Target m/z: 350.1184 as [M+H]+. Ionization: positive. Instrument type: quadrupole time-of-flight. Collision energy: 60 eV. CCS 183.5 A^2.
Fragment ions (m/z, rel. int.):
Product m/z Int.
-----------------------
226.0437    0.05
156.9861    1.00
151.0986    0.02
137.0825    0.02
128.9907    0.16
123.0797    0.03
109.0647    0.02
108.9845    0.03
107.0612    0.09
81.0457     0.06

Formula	C16H17ClFN5O
Smiles	CNc1cc(N2CCN(C(=O)c3c(F)cccc3Cl)CC2)ncn1
